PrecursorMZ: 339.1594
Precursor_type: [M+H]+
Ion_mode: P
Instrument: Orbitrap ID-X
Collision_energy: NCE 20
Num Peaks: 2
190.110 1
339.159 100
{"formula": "C14H22N6O2S", "smiles": "CCS(=O)(=O)N1CCN(c2nnc(-c3cccn3C)n2C)CC1"}
